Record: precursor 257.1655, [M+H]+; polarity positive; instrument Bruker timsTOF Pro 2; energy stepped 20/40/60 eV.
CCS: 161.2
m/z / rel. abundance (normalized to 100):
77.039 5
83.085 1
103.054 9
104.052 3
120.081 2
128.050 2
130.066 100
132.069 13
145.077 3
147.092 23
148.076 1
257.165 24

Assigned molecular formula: C16H20N2O. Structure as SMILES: Cc1[nH]c2ccccc2c1NC(=O)CCC1(C)CC1.
